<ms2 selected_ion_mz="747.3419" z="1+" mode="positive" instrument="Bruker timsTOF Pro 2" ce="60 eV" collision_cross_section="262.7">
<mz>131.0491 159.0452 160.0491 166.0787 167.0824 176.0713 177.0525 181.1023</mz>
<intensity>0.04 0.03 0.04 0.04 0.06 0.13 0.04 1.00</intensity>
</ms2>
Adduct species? [2M+H]+. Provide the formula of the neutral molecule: C24H23NO3. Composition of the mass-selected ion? C48H47N2O6+. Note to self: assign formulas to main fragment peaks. 181.1023 C14H13+; 176.0713 C10H10NO2+; 131.0491 C9H7O+. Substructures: carboxylic acid; amide; benzene ring. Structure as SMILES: O=C(CCc1ccccc1C(=O)O)NC(Cc1ccccc1)c1ccccc1. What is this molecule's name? 2-{2-[(1,2-diphenylethyl)carbamoyl]ethyl}benzoic acid.
